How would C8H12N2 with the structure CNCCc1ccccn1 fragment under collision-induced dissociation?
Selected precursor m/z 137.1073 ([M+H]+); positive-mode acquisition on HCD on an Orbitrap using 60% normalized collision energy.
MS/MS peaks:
Abundant | 44.0493 [C2H6N+]	94.0646 [C6H8N+]
Less abundant | 53.0383	78.0334 [C5H4N+]
Low abundance | 42.0336 [C2H4N+]	67.0538	93.0568 [C6H7N+]	106.0647 [C7H8N+]
